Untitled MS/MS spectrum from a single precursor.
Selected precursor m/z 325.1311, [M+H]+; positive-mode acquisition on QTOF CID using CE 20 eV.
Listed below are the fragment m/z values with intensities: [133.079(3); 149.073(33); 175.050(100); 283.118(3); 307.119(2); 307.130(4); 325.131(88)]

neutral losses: C2H2O (ketene) to 283.118
formula: C17H16N4O3
groups: amide, benzene ring, imidazole
smiles: CC(=O)Nc1cccc(NC(=O)c2ccc3c(c2)[nH]c(=O)n3C)c1
